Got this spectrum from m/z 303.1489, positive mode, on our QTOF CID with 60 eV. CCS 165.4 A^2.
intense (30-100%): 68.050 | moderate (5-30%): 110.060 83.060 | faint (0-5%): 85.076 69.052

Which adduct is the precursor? [M+H]+. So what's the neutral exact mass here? 302.1413. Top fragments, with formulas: 110.060 C6H8NO+, 83.060 C4H7N2+, 68.050 C4H6N+. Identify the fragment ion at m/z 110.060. C6H8NO+. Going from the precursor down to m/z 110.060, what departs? C6H15N3O2S. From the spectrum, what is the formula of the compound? C12H22N4O3S. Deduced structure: o1nc(C)c(CN2CCN(S(=O)(=O)N(C)C)CC2)c1C.
